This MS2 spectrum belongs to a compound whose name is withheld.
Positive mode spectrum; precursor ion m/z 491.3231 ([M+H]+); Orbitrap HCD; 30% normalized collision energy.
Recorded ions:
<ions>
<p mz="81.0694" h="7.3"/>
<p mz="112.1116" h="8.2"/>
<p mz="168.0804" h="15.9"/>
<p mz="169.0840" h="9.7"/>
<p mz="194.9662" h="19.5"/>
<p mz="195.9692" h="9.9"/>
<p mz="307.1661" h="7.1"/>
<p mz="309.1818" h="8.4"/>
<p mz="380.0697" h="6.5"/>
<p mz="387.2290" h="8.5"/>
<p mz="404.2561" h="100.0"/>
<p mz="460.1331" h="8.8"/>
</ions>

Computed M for [M+H]+: 491.3231 - 1.0073 = 490.3158
Tolerance 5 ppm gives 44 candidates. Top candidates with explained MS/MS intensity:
C23H43FN4O6 -1.7 ppm, 71%
C27H38N8O -2.1 ppm, 74%
C29H41F3N2O -2.6 ppm, 74%
Parsimony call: C27H38N8O (-2.1 ppm, RDBE 13) beats C29H41F3N2O, which covers the fragments equally but needs more heteroatom kinds.
Reading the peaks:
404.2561 C23H30N7+, loss of morpholine (C4H9NO)
387.2290 C23H27N6+, loss of C4H12N2O
309.1818 C17H21N6+, loss of C10H18N2O
307.1661 C17H19N6+, loss of C10H20N2O
81.0694 C6H9+, loss of C21H30N8O
Observed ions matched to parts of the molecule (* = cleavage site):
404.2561 *Cc1ccc(Nc2nc(NC3CCC(N)CC3)nc3c2ncn3C2CCCC2)cc1
387.2290 *Cc1ccc(Nc2nc(NC3CCC(*)CC3)nc3c2ncn3C2CCCC2)cc1
309.1818 *Cc1ccc(Nc2nc(N*)nc3c2ncn3C2CCCC2)cc1
307.1661 *Cc1ccc(Nc2nc(N*)nc3c2ncn3C2CCCC2)cc1
Our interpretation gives FLT3-IN-3 (C27H38N8O): NC1CCC(Nc2nc(Nc3ccc(CN4CCOCC4)cc3)c3ncn(C4CCCC4)c3n2)CC1
